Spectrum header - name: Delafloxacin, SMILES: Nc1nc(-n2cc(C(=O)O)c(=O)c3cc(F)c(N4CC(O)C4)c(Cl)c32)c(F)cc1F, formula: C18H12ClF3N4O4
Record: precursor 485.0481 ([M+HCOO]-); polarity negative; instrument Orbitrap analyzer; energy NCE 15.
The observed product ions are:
{"peaks": [[293.012,1.000],[439.041,0.464],[403.064,0.238],[339.068,0.228],[383.058,0.217],[419.034,0.216],[375.045,0.153],[363.052,0.083]]}
